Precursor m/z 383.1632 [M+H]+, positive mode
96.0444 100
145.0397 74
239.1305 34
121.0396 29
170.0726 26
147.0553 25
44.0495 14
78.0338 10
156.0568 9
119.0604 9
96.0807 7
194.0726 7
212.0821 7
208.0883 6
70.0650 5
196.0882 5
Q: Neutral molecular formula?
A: C19H19FN6O2
Q: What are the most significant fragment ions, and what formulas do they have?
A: 239.1305 C11H16FN4O+, 170.0726 C7H9FN3O+, 147.0553 C8H7N2O+, 145.0397 C8H5N2O+, 121.0396 C6H5N2O+
Q: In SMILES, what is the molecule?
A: Cc1nc(N2CC3CN(c4cc(=O)n5ccccc5n4)CC3C2)[nH]c(=O)c1F
Q: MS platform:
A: Orbitrap ID-X
Q: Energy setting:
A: NCE 60%
